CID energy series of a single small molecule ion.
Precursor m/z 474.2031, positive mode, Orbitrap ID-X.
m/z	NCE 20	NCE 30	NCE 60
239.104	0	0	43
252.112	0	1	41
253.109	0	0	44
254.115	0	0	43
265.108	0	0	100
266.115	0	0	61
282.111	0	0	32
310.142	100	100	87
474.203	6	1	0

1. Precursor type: [M+H]+
2. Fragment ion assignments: 310.142 C15H16N7O+; 282.111 C13H12N7O+; 266.115 C13H12N7+; 254.115 C12H12N7+; 253.109 C14H13N4O+
3. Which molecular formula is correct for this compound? C20H27N9O3S
4. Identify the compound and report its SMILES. CS(=O)(=O)N1CCN(Cc2cn3cc(-c4cnc(N)nc4)nc(N4CCOCC4)c3n2)CC1
